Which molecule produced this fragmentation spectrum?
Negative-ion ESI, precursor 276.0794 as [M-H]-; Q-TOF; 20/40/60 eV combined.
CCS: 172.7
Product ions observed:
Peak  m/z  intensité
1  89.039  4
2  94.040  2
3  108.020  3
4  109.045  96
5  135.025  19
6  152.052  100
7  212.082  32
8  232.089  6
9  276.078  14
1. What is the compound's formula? C13H12FN3O3
2. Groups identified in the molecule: carboxylic acid; amide; benzene ring; pyrazole; aryl fluoride
3. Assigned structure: O=C(O)Cn1ccc(NC(=O)Cc2cccc(F)c2)n1
